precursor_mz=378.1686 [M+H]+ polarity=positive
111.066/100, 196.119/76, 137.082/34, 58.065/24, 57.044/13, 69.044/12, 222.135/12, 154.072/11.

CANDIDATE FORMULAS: C15H28Cl2F3N3 (+0.2 ppm), C13H29FNO8P (-0.4 ppm), C18H24ClN5O2 (-1.4 ppm); 44 CHNOPSFCl formulas within 5 ppm
FORMULA: C18H24ClN5O2
FRAGMENTS: 196.119 C8H14N5O+; 137.082 C6H9N4+; 111.066 C4H7N4+
GROUPS: amide; benzene ring; piperidine; aryl chloride
SMILES: N(C(=O)c1nnc(N2CCC(Oc3ccccc3Cl)CC2)n1C)C(C)C
INSTRUMENT: Orbitrap ID-X
COLLISION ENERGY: 60% (normalized)
